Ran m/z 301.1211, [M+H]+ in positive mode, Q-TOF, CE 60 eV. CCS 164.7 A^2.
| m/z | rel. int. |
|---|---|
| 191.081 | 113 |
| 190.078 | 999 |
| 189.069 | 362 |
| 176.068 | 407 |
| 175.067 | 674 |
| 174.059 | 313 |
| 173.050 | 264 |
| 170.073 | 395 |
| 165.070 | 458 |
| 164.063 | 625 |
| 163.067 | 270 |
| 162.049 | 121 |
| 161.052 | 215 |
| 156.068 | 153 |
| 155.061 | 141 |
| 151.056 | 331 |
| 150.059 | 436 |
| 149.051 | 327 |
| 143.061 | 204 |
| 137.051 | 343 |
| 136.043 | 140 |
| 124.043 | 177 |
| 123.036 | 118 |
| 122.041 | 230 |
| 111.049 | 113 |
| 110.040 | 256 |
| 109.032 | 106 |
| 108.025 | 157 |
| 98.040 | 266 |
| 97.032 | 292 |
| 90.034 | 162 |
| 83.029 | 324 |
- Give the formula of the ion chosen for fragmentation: C14H14FN6O+
- What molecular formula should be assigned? C14H13FN6O
- Ring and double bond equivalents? 11
- Molecular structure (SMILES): Fc1ccc(NCc2ccon2)cc1-n1nnnc1C1CC1
